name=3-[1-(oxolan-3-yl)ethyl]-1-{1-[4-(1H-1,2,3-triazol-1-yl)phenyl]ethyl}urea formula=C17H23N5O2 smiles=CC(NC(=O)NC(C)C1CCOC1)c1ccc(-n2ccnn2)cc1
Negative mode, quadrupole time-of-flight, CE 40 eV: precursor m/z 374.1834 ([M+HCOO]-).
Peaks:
+++ >30%: 116.050 [C8H6N-], 144.056 [C8H6N3-]
++ 5-30%: 130.066 [C9H8N-]
+ <5%: 328.175 [C17H22N5O2-], 328.186
